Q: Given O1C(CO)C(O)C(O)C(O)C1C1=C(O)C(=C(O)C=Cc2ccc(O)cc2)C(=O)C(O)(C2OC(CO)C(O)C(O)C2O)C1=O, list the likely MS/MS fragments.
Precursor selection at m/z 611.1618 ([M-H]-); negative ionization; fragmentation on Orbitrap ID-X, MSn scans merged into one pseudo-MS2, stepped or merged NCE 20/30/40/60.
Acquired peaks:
ions = [(611.1589, 1.000), (119.0500, 0.427), (491.1172, 0.359), (403.1016, 0.298), (325.0702, 0.254), (207.0504, 0.158), (283.0599, 0.134), (473.1067, 0.114), (187.0395, 0.088), (163.0034, 0.085), (295.0599, 0.084), (313.0703, 0.082), (205.0136, 0.081), (145.0291, 0.061), (85.0292, 0.057), (385.0910, 0.054)]
